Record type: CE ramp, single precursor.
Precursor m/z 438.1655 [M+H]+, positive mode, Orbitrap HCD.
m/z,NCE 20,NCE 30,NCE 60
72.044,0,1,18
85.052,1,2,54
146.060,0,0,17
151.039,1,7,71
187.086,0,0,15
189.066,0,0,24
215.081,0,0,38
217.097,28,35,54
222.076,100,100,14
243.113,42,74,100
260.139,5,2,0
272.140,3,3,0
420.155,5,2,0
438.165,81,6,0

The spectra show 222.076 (C11H12NO4+) as the strongest signal at low energy, with 243.113 (C14H15N2O2+) taking its place at high energy.
- MS2 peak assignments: 243.113 C14H15N2O2+; 222.076 C11H12NO4+; 217.097 C12H13N2O2+; 215.081 C12H11N2O2+; 189.066 C10H9N2O2+; 187.086 C11H11N2O+; 151.039 C8H7O3+; 146.060 C9H8NO+
- Give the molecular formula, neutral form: C23H23N3O6
- SMILES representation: CCOc1ccc(-c2ccc(=O)n(CCNC(=O)COc3ccc4c(c3)OCO4)n2)cc1
